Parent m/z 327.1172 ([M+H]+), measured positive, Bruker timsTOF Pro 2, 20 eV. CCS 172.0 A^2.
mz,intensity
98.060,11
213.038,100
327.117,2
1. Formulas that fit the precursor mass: C12H17F3N2O5 (+3.0 ppm), C18H18N2O2S (+3.1 ppm), C12H20F2N2O4S (-3.9 ppm), C20H19ClO2 (+7.9 ppm), C8H19F4N4O3P (-9.7 ppm); 65 CHNOPSFCl formulas within 10 ppm
2. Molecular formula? C18H18N2O2S
3. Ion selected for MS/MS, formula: C18H19N2O2S+
4. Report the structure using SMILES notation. CN1CC(NC(=O)c2ccccc2Sc2ccccc2)CC1=O
